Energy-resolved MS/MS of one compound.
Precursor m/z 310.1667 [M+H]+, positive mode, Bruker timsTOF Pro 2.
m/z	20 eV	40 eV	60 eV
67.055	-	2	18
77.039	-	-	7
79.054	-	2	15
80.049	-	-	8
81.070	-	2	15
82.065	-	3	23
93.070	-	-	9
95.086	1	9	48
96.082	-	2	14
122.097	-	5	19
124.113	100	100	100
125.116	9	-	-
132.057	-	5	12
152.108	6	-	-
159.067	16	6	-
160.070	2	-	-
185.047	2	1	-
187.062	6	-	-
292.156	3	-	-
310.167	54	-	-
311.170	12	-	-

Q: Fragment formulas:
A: 159.067 C8H7N4+, 132.057 C7H6N3+, 124.113 C8H14N+, 122.097 C8H12N+, 96.082 C6H10N+, 95.086 C7H11+, 82.065 C5H8N+, 81.070 C6H9+
Q: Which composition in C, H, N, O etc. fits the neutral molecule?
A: C17H19N5O
Q: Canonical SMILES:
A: c1cn2cncc2cc1-c1noc(C23CCCCC2NCC3)n1
